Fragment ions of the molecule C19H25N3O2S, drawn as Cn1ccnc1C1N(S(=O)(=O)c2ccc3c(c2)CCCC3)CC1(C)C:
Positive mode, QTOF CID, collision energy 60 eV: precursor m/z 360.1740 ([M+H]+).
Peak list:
83.0611 4
91.0546 19
94.0655 3
95.0610 3
96.0685 3
107.0608 5
115.0545 3
116.0625 6
121.0766 4
122.0842 11
129.0703 5
131.0860 10
137.1079 100
Collision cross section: 186.5
